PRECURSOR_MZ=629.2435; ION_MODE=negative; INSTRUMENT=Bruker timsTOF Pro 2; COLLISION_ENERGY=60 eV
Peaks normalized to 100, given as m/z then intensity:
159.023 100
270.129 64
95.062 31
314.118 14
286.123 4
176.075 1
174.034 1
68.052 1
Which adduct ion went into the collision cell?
[2M-H]-
What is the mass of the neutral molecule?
315.1253
From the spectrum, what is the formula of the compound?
C13H21N3O4S
Which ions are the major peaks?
286.123 C12H20N3O3S-, 159.023 C5H7N2O2S-, 95.062 C5H7N2-
Number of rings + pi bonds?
5
SMILES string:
Cc1cnn(C)c1S(=O)(=O)N1CCCCCCC1C(=O)O
